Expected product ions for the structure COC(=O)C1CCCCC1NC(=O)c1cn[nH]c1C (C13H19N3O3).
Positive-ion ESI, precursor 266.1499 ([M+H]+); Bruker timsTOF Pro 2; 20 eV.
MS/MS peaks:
-----
81.0702:4 <C6H9+>
83.0610:4 <C4H7N2+>
109.0404:77 <C5H5N2O+>
126.0672:4 <C5H8N3O+>
126.0922:12 <C7H12NO+>
158.1182:43 <C8H16NO2+>
234.1241:29 <C12H16N3O2+>
266.1504:100 <C13H20N3O3+>
-----
CCS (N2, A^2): 170.5
